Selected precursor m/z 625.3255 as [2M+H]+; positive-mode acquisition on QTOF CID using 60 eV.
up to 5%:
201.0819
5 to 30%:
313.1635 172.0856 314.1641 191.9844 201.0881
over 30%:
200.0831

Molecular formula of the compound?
C17H20N4O2
Formula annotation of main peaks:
200.0831 C11H10N3O+, 172.0856 C10H10N3+
Connectivity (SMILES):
CCc1nc(-c2ccc(C(=O)N3CC(O)C4(CC4)C3)cc2)n[nH]1
